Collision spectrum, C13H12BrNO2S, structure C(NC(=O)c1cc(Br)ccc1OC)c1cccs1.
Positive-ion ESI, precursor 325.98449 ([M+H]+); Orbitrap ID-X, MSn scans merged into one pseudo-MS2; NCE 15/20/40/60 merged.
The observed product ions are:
peaks <- data.frame(m_z = c(44.97937, 53.03856, 63.02284, 75.02282, 76.03063, 78.04632, 81.03336, 94.04122, 97.01041, 154.94897, 169.93611, 172.95965, 197.93111, 212.95461, 241.98102, 325.98440),
  int = c(2, 5, 23, 7, 13, 9, 6, 5, 36, 4, 37, 11, 4, 100, 11, 3),
  label = c(NA, NA, NA, "C6H3+", "C6H4+", "C6H6+", NA, NA, "C5H5S+", "C6H4Br+", "C6H3BrO+", "C6H6BrO+", "C7H3BrO2+", "C8H6BrO2+", "C9H9BrNO2+", "C13H13BrNO2S+"))
